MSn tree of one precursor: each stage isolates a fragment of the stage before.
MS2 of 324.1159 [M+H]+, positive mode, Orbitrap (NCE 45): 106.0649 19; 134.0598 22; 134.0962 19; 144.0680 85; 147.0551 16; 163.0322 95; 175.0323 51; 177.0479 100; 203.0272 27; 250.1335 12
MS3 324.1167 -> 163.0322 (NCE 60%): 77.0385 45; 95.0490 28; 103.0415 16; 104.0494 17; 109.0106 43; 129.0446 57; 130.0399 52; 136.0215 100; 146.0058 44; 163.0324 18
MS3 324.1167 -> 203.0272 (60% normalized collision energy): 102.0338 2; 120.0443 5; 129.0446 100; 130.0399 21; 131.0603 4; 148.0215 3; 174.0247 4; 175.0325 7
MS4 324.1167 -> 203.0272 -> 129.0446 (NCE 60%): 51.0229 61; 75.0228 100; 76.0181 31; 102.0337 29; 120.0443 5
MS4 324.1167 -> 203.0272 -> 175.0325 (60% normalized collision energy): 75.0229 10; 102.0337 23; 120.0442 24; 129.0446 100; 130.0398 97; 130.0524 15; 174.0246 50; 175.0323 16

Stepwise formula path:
C18H18N3OS+ -(C10H11NO)-> C8H7N2S+
C18H18N3OS+ -(C8H11N)-> C10H7N2OS+ -(C2H2OS)-> C8H5N2+
C18H18N3OS+ -(C8H11N)-> C10H7N2OS+ -(CO)-> C9H7N2S+
MolecularFormula: C18H17N3OS. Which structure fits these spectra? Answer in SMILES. CCc1ccc(NC(=O)CSc2ncnc3ccccc23)cc1.
